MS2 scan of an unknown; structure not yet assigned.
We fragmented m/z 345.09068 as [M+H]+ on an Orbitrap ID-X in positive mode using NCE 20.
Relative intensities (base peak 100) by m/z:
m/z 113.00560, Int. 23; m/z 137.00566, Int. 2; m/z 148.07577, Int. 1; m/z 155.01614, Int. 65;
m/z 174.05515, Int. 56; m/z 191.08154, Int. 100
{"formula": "C17H16N2O4S", "smiles": "O=C(O)CC(NC(=O)c1ccc2c(c1)CCC(=O)N2)c1cccs1"}
